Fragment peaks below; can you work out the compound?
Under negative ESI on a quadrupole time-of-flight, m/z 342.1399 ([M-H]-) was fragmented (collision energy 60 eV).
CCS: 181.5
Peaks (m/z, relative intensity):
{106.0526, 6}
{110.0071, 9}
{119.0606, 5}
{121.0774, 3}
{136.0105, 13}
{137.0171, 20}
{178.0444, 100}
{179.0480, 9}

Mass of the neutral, [M-H]- basis: 342.1399 + 1.0073 = 343.1472 Da
Elemental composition C17H21N5OS (+1.4 ppm, RDBE 10), picked from 50 formulas within 10 ppm.
Sub-formulas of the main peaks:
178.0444 C8H8N3S-, loss of C9H12N2O
121.0774 C7H9N2-, loss of C10H11N3OS
119.0606 C7H7N2-, loss of C10H13N3OS
106.0526 C6H6N2-, loss of C11H14N3OS
Rough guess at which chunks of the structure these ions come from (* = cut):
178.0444 *Nc1nc(C)nc2scc(C)c12
Structure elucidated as Cc1nc(NCC2CCOC2c2ccnn2C)c2c(C)csc2n1; its formula is C17H21N5OS.
